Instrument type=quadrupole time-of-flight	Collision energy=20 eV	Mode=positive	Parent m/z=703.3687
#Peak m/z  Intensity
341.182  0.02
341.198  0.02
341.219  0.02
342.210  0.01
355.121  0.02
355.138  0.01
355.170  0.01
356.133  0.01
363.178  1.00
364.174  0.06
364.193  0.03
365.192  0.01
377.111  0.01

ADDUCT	[2M+Na]+
FORMULA	C19H24N4O2
